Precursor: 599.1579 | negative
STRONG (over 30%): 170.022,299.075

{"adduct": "[2M-H]-", "formula": "C12H11F3N4O2", "groups": "carboxylic acid; benzene ring; trifluoromethyl", "smiles": "CCC(C(=O)O)n1nnc(-c2cccc(C(F)(F)F)c2)n1", "instrument": "Bruker timsTOF Pro 2", "collision_energy": "20/40/60 eV combined", "ccs": "241.9"}
